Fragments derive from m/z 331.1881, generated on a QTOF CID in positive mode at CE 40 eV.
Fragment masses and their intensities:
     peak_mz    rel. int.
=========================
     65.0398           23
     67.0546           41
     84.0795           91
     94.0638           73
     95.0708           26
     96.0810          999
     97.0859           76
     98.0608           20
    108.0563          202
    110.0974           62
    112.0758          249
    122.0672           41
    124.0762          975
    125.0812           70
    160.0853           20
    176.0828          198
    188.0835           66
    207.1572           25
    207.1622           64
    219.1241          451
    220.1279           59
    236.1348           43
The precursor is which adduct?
[M+H]+
Candidate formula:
C16H22N6O2
Deduced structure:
CC(C)c1nc(CN2CCC(C(=O)Nc3ncccn3)CC2)no1
